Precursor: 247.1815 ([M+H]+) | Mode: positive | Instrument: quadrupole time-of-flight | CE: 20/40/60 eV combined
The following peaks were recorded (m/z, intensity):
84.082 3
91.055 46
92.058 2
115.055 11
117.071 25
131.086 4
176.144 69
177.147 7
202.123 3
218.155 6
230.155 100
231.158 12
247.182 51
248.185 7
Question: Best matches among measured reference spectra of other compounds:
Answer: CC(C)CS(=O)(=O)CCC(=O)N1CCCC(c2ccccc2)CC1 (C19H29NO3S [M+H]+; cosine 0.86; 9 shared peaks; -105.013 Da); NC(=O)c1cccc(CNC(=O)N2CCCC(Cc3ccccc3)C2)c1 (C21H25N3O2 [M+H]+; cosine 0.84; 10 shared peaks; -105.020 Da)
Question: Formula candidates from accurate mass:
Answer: C14H27ClO (-3.3 ppm), C15H22N2O (+4.1 ppm), C12H26N2OS (-9.6 ppm); 5 CHNOPSFCl formulas within 10 ppm
Question: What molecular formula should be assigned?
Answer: C15H22N2O
Question: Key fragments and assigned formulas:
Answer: 230.155 C15H20NO+; 218.155 C14H20NO+; 176.144 C12H18N+; 131.086 C10H11+; 117.071 C9H9+; 115.055 C9H7+; 91.055 C7H7+; 84.082 C5H10N+
Question: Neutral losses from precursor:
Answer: H3N (ammonia) to 230.155
Question: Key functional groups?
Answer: amide; primary amine; benzene ring; piperidine
Question: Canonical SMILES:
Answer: NCCC(=O)N1CCCCC1Cc1ccccc1
